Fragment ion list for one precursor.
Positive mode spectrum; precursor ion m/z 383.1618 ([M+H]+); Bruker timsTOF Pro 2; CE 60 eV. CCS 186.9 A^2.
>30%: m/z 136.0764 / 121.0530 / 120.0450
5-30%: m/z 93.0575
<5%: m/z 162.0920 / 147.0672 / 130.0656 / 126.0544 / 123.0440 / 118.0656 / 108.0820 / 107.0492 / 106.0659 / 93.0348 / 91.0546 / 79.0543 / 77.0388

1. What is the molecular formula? C21H22N2O5
2. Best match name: 4-(8-hydroxy-2,3,4,5-tetrahydro-1,4-benzoxazepine-4-carbonyl)-1-(2-methoxyphenyl)pyrrolidin-2-one
3. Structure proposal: COc1ccccc1N1CC(C(=O)N2CCOc3cc(O)ccc3C2)CC1=O
